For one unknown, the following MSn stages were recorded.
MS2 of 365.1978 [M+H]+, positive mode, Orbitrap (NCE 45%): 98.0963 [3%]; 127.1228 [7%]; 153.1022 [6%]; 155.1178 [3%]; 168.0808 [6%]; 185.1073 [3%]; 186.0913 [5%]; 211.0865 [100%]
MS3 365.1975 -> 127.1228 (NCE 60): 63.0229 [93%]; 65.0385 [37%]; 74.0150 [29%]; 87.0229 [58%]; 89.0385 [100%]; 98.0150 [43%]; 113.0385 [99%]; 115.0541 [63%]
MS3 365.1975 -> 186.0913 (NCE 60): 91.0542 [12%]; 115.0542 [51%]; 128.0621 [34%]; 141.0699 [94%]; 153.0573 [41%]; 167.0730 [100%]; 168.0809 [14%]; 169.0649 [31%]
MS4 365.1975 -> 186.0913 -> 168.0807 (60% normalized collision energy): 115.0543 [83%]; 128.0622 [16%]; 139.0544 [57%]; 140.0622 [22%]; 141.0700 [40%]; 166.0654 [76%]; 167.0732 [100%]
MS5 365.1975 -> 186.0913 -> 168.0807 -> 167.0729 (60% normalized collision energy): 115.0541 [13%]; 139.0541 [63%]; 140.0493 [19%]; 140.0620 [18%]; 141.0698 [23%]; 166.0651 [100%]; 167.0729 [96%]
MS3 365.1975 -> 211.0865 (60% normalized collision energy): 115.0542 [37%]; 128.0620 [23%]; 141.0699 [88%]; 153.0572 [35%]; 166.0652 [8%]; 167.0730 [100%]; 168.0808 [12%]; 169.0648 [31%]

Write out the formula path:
C21H25N4O2+ -(C14H10N2O2)-> C7H15N2+
C21H25N4O2+ -(C8H14N2O)-> C13H11N2O+
Formula	C21H24N4O2
Smiles	Cc1nc(NC(=O)N2CC(=O)NC3CCCCC32)ccc1-c1ccccc1
